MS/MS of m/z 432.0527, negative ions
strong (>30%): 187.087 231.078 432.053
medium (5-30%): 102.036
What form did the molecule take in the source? [M-H]-
What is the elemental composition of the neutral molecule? C20H17Cl2N3O4
Determine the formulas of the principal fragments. 231.078 C12H11N2O3-; 187.087 C11H11N2O-
Neutral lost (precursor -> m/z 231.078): C8H5Cl2NO
Write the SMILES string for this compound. CCCn1nc(C(=O)OCC(=O)Nc2c(Cl)cccc2Cl)c2ccccc2c1=O
Which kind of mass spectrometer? Bruker timsTOF Pro 2
Which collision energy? 20 eV
Collision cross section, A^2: 201.3
